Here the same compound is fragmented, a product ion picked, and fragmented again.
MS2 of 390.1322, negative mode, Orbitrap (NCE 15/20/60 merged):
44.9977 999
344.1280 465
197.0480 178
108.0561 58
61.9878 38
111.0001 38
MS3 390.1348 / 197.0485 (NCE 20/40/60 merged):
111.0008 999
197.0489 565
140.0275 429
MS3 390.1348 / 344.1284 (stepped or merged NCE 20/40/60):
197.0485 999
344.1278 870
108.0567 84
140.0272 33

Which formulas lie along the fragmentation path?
C18H21ClN5O3-, minus C9H11N3O2 gives C9H10ClN2O-
C18H21ClN5O3-, minus CH2O2 gives C17H19ClN5O-
1. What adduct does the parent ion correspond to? [M+HCOO]-
2. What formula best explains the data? C17H20ClN5O
3. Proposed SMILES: Cc1ccc(N2CC(N(C)C(=O)NCc3ccc(Cl)cc3)C2)nn1
